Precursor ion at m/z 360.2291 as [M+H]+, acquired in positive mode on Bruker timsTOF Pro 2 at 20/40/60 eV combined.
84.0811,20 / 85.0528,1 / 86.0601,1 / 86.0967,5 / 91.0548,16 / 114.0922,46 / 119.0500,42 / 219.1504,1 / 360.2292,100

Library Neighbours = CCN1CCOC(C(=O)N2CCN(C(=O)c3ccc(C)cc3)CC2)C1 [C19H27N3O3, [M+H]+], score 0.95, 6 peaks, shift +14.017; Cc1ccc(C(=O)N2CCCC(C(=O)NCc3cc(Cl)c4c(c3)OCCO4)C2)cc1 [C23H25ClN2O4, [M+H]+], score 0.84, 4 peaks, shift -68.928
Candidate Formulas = C20H29N3O3 (+2.6 ppm), C10H27F2N9O3 (+3.7 ppm), C18H26FN7 (-4.3 ppm), C13H26FN9O2 (+6.9 ppm); 27 CHNOPSFCl formulas within 10 ppm
Formula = C20H29N3O3
Diagnostic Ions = 84.0811 = tetrahydropyridinium (piperidine type)
Smiles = CCN1CCOC(C(=O)N2CCC(NC(=O)c3ccccc3C)CC2)C1
